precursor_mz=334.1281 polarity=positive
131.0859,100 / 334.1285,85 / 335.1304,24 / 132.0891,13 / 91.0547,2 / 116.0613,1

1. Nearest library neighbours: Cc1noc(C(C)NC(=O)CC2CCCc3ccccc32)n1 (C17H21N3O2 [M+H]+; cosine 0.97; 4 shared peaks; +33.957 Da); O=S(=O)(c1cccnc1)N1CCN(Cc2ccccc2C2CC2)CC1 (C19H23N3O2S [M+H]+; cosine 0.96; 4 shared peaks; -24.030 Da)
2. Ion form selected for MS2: [M+H]+
3. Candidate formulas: C16H14F3N5 (+2.1 ppm), C9H22F2N5O2PS (+2.5 ppm), C12H22F3NO4S (-4.0 ppm), C12H20ClF4N3O (-6.8 ppm); 58 CHNOPSFCl formulas within 10 ppm
4. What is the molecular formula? C16H14F3N5
5. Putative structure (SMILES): c1cc(CNc2nc(C(F)(F)F)nc3[nH]cnc23)ccc1C1CC1
6. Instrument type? Bruker timsTOF Pro 2
7. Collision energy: 20 eV
8. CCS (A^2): 173.7
